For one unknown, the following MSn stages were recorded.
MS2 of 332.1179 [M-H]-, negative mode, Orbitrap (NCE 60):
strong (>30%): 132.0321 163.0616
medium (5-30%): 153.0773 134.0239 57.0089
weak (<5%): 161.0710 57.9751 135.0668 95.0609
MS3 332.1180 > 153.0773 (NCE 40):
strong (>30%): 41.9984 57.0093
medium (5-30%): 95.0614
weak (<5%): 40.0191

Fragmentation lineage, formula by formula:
C15H18N5O2S- -(C9H9NOS)-> C6H9N4O-
- Neutral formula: C15H19N5O2S
- Structural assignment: CCOc1ccc(NC(=S)NNC(=O)c2cc(C)n(C)n2)cc1
